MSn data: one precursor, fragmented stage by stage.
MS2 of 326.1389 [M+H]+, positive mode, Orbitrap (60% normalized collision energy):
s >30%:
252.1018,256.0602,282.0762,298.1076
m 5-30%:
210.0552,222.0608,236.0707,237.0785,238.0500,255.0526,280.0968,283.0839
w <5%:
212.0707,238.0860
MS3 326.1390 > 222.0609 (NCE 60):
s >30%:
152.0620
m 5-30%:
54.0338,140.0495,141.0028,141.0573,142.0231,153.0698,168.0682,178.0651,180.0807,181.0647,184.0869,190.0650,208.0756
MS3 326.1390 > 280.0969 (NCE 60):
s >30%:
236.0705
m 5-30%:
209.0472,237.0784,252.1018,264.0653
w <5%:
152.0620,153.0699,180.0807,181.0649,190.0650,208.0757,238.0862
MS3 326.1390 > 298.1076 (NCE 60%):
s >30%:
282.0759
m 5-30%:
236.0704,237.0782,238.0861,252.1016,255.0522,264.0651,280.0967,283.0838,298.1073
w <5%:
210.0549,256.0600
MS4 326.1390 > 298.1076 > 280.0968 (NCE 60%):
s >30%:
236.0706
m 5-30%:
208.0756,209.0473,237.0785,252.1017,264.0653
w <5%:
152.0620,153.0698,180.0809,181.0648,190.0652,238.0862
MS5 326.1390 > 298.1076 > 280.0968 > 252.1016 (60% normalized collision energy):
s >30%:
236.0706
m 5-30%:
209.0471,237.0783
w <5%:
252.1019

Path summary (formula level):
C19H20NO4+ -(C2H6O)-> C17H14NO3+
C19H20NO4+ -(C2H4)-> C17H16NO4+ -(H2O)-> C17H14NO3+ -(CO)-> C16H14NO2+
What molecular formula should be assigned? C19H19NO4
Annotated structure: CCOC(=O)c1cc2c(=O)c3cc(C(C)C)ccc3oc2nc1C
What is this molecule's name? ethyl 7-isopropyl-2-methyl-5-oxo-5H-chromeno[2,3-b]pyridine-3-carboxylate
